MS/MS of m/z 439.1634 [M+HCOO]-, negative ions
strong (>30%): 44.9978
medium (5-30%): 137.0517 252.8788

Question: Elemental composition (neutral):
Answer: C18H23FN4O5
Question: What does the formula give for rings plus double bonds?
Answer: 9
Question: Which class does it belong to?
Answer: Diazinanes / Piperazines
Question: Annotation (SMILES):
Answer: CC(=O)NCC1CN(c2ccc(N3CCN(C(=O)CO)CC3)c(F)c2)C(=O)O1
Question: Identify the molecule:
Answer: Eperezolid
Question: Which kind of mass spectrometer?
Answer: Orbitrap ID-X
Question: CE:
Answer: NCE 60%
